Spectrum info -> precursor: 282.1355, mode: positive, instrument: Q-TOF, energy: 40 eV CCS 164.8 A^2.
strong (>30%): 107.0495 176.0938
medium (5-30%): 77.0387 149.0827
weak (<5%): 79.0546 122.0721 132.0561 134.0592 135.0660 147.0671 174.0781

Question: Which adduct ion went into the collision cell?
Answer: [M+H]+
Question: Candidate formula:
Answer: C15H15N5O
Question: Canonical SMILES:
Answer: CN(Cc1ccc(O)cc1)c1ncnc2nc(N)ccc12
